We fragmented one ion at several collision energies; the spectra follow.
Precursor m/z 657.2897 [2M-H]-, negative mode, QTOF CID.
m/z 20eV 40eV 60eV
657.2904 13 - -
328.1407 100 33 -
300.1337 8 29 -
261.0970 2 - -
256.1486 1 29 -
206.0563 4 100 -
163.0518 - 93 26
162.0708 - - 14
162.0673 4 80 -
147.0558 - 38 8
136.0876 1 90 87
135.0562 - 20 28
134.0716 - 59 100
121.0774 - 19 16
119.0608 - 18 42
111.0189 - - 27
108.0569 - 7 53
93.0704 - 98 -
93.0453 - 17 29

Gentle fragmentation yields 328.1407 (C16H18N5O3-) as the main ion, while stronger fragmentation makes 134.0716 (C7H8N3-) the main ion.
Fragments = 328.1407 C16H18N5O3-, 206.0563 C9H8N3O3-, 163.0518 C8H7N2O2-, 162.0673 C8H8N3O-, 147.0558 C8H7N2O-, 136.0876 C7H10N3-, 135.0562 C7H7N2O-, 134.0716 C7H8N3-
Formula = C16H19N5O3
Name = 4-{3-[3-(but-3-yn-1-yl)-3H-diazirin-3-yl]propanamido}-4H,5H,6H,7H-pyrazolo[1,5-a]pyridine-2-carboxylic acid
Smiles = C1CCC(NC(=O)CCC2(CCC#C)N=N2)c2cc(C(=O)O)nn21
